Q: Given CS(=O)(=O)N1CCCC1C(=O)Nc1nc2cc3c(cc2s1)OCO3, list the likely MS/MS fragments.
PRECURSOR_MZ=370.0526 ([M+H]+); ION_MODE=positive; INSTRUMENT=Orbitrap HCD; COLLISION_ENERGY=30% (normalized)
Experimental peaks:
mz,intensity
370.051,6
195.022,15
148.042,100
70.065,10
